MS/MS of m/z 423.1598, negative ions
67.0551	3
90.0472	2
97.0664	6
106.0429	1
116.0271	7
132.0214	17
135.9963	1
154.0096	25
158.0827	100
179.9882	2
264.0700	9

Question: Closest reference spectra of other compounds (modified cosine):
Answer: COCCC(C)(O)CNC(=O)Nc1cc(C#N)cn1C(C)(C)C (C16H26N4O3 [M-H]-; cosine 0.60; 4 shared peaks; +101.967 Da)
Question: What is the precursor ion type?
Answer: [M-H]-
Question: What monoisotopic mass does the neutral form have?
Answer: 424.1668
Question: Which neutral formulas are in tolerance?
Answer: C20H28N2O6S (+0.6 ppm), C16H29F5N2OS2 (+6.9 ppm), C10H27Cl2FN10O3 (+9.9 ppm); 174 CHNOPSFCl formulas within 10 ppm
Question: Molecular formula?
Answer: C20H28N2O6S
Question: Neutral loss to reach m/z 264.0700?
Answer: C7H13NO3
Question: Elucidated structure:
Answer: O=C(O)CC1(NC(=O)Cc2ccc(S(=O)(=O)N3CCCCC3)cc2)CCOCC1
Question: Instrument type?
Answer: Bruker timsTOF Pro 2
Question: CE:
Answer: 60 eV
Question: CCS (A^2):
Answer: 193.4
